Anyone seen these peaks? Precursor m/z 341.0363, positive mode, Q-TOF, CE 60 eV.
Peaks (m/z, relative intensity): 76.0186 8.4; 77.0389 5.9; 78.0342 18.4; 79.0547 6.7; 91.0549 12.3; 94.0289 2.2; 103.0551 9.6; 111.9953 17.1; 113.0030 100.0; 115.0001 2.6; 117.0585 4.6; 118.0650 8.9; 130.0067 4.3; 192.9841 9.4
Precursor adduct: [M+H]+
State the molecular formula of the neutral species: C14H13ClN2O4S
Structure, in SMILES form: O=C(O)C(Cc1ccccc1)NS(=O)(=O)c1cncc(Cl)c1
